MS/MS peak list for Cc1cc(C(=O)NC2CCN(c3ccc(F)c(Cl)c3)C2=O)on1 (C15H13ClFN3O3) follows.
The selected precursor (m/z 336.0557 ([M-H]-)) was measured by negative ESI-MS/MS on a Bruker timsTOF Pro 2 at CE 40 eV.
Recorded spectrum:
ABUNDANT [over 30%] at m/z 144.0019 [C6H4ClFN-] 197.0297 [C9H7ClFN2-] 253.0205 [C11H7ClFN2O2-].
LESS ABUNDANT [5 to 30%] at m/z 82.0302 [C4H4NO-] 108.0450 110.0251 [C5H4NO2-] 169.9807 171.9973 [C7H4ClFNO-] 225.0238 [C10H7ClFN2O-].
LOW ABUNDANCE [up to 5%] at m/z 120.0319 146.0414 [C9H5FN-] 156.0016 [C7H4ClFN-] 180.0010 [C9H4ClFN-] 182.9924.
Collision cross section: 181.5
